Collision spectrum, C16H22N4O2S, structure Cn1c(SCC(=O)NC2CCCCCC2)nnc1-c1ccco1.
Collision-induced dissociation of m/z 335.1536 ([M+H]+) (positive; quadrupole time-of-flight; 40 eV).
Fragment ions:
#m/z	intensidade	atribuição
94.029	11
95.013	6
108.045	32
121.040	47
149.035	26
150.067	10	C7H8N3O+
180.023	57	C7H6N3OS+
194.039	19	C8H8N3OS+
221.049	7	C9H9N4OS+
222.034	100	C9H8N3O2S+
224.032	7
239.060	6	C9H11N4O2S+
Collision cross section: 185.2
